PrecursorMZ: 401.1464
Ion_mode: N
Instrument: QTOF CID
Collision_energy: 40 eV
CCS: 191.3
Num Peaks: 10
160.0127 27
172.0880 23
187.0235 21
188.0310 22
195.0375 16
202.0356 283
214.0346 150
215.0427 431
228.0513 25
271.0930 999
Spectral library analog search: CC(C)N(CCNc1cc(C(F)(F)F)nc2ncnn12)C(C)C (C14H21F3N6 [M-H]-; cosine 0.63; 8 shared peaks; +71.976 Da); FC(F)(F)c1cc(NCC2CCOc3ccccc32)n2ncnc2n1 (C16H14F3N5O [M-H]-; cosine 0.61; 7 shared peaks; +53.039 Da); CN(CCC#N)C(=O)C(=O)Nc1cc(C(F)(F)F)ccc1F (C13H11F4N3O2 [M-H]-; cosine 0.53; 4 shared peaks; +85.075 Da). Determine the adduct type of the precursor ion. [M-H]-. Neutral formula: C18H17F3N8. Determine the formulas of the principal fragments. 271.0930 C10H10F3N6-, 214.0346 C7H3F3N5-, 202.0356 C6H3F3N5-. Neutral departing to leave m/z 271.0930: C8H6N2. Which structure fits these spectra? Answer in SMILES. FC(F)(F)c1cc(N2CCN(Cc3nc4ccccc4[nH]3)CC2)n2ncnc2n1.
